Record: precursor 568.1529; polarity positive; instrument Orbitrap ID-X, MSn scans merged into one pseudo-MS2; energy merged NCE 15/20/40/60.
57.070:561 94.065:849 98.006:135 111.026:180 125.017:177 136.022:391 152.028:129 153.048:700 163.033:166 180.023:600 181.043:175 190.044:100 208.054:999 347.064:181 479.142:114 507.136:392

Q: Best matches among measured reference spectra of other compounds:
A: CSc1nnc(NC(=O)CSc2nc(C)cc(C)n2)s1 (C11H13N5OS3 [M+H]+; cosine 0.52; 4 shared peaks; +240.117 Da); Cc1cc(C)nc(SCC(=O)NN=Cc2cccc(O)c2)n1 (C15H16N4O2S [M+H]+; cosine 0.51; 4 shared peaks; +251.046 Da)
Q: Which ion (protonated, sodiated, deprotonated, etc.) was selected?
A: [M+H]+
Q: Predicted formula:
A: C23H29N5O8S2
Q: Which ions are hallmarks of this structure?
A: 57.070 = butyl cation
Q: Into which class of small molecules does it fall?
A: Lactams / Beta lactams
Q: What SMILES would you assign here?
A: CCC=C(C(=O)NC1C(=O)N2C(C(=O)OCOC(=O)C(C)(C)C)=C(COC(N)=O)CSC12)c1csc(N)n1
Q: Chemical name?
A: Cefcapene pivoxil
